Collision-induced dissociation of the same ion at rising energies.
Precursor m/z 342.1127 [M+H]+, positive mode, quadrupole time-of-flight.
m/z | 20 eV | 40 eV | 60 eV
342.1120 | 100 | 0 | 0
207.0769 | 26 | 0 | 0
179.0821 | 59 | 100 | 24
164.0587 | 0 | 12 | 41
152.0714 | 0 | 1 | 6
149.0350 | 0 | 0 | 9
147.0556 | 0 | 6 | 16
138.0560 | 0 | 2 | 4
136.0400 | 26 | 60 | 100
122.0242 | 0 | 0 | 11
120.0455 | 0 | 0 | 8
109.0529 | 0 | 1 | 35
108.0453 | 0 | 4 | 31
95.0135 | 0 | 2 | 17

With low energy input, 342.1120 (C14H20N3O5S+) is the prominent product ion; with high energy input, 136.0400 (C7H6NO2+) is.
fragments	207.0769 C10H11N2O3+, 179.0821 C9H11N2O2+, 164.0587 C8H8N2O2+, 147.0556 C8H7N2O+, 136.0400 C7H6NO2+, 122.0242 C6H4NO2+, 109.0529 C6H7NO+, 108.0453 C6H6NO+
formula	C14H19N3O5S
name	N-[1-(1,1-dioxo-1lambda6-thiomorpholin-4-yl)-1-oxopropan-2-yl]-6-methoxypyridine-3-carboxamide
smiles	COc1ccc(C(=O)NC(C)C(=O)N2CCS(=O)(=O)CC2)cn1
